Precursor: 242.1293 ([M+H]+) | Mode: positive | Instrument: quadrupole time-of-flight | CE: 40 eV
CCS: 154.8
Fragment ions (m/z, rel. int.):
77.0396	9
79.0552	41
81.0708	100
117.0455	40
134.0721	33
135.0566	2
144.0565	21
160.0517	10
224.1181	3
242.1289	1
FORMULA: C14H15N3O
SMILES: CC1(C(=O)Nc2nccc3cc[nH]c23)CC=CC1
